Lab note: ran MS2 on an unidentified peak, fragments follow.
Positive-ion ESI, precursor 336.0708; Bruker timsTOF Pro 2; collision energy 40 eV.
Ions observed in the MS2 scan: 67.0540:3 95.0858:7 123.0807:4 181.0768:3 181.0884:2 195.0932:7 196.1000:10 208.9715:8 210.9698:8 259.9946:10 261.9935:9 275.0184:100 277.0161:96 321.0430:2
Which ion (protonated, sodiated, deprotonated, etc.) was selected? [M+H]+. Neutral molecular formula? C15H18BrN3O. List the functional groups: amide; aniline nitrogen; nitrile; benzene ring; piperidine; aryl bromide. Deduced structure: N#Cc1cc(Br)ccc1N1CCCC(CCC(N)=O)C1.
